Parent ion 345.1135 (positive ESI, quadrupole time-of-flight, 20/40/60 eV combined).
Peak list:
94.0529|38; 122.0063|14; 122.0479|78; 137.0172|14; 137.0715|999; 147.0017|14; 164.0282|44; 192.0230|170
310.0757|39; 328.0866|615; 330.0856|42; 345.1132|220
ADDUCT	[M+H]+
FORMULA	C15H16N6O2S
GROUPS	amide, pyrazole, thiazole
SMILES	CC(C)c1cc(C(=O)Nc2nc(-c3c[nH]c(C(N)=O)c3)cs2)n[nH]1
